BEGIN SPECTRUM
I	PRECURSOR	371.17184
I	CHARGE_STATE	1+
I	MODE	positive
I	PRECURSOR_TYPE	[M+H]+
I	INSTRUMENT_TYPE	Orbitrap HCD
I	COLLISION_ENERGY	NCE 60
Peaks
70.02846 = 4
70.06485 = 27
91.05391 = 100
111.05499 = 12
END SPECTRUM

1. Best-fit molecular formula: C19H22N4O4
2. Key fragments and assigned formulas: 111.05499 C5H7N2O+, 91.05391 C7H7+, 70.06485 C4H8N+
3. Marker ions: 91.05391 = benzyl/tropylium; 70.06485 = pyrrolinium (proline/pyrrolidine immonium)
4. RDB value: 11
5. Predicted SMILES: Cc1nccc(OC2CCN(C(=O)CNC(=O)OCc3ccccc3)C2)n1
